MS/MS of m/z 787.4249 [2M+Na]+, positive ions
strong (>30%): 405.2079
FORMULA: C19H28F2N4O2
PRECURSOR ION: C38H56F4N8NaO4+
INSTRUMENT: Bruker timsTOF Pro 2
COLLISION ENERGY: 20 eV
CCS: 289.6
